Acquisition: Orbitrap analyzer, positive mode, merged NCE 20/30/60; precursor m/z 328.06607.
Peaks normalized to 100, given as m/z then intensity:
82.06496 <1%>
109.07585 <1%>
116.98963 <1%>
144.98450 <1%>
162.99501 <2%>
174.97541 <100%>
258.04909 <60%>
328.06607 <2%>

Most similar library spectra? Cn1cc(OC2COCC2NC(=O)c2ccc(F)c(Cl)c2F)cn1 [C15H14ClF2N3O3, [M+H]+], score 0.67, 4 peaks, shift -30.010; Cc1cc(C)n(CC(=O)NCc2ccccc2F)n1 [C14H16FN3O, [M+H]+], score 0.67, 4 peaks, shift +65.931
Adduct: [M+H]+
Formulas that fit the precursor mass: C14H12ClF2N3O2 (+0.6 ppm), C15H10FN5OS (-0.7 ppm), C19H15Cl2N (+2.0 ppm), C11H19Cl2N3O2S (+3.9 ppm); 38 CHNOPSFCl formulas within 5 ppm
So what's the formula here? C14H12ClF2N3O2
Product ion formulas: 258.04909 C12H11ClF2NO+; 174.97541 C7H2ClF2O+
Output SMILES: O=C(c1cc(F)c(Cl)cc1F)N1CCCCC1c1ncon1
